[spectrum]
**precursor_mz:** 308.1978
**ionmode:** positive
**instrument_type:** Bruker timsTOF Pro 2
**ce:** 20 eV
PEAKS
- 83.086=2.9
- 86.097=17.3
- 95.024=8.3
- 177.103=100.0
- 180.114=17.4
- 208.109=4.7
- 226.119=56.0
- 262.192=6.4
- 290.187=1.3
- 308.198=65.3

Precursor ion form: [M+H]+. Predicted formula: C16H25N3O3. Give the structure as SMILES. CC(C)(C)C(NC(=O)c1cnn(C2CCCCC2)c1)C(=O)O. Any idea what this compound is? 2-[(1-cyclohexyl-1H-pyrazol-4-yl)formamido]-3,3-dimethylbutanoic acid.
